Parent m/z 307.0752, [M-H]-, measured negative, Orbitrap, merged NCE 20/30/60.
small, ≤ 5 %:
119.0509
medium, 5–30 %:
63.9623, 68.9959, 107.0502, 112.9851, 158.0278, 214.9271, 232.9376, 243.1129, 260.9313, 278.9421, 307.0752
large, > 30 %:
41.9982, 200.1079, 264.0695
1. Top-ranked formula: C14H16N2O4S
2. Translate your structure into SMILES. CN1C(=O)NC2c3ccccc3OC13CCCS(=O)(=O)C23
